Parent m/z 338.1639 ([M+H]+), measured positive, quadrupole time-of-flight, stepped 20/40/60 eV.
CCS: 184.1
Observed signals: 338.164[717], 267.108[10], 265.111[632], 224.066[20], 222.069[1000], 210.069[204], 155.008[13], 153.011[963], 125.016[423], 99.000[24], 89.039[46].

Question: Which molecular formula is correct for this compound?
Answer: C17H24ClN3O2
Question: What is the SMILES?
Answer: Cc1ccc(C(=O)N2CCCN(CC(=O)N(C)C)CC2)cc1Cl
